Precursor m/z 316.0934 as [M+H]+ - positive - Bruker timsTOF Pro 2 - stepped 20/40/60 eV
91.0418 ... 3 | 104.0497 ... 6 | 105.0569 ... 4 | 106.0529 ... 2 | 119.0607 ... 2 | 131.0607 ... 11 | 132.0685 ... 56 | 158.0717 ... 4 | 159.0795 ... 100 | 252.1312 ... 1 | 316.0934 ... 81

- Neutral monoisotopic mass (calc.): 315.0853
- Give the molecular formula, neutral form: C13H15F2N3O2S
- Which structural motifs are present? aniline nitrogen, sulfonamide, benzene ring, imidazole
- Canonical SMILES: CC(F)(F)CCS(=O)(=O)Nc1cccc(-n2ccnc2)c1
- Identify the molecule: 3,3-difluoro-N-[3-(1H-imidazol-1-yl)phenyl]butane-1-sulfonamide
